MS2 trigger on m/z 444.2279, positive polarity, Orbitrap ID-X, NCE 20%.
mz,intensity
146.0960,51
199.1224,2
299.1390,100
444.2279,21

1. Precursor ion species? [M+H]+
2. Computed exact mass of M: 443.2209
3. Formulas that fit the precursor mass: C27H29N3O3 (-0.6 ppm), C14H28F3N9O4 (-2.3 ppm), C12H27F6N9O2 (+3.2 ppm), C27H32ClF2N (+3.4 ppm), C20H34FN5OS2 (+3.9 ppm); 61 CHNOPSFCl formulas within 5 ppm
4. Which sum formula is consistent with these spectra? C27H29N3O3
5. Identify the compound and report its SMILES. O=C1Nc2ccccc2C1C1CCN(C(=O)C2CC(=O)N(c3ccc4c(c3)CCC4)C2)CC1
